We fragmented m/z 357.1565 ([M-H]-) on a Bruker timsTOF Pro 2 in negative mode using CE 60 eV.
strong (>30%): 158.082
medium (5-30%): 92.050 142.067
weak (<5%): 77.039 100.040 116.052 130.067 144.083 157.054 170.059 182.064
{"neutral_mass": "358.1641", "formula": "C18H22N4O4", "precursor_ion": "C18H21N4O4-", "smiles": "Cc1c(CC(=O)N(CC(=O)O)C2CCOCC2)nnn1-c1ccccc1"}
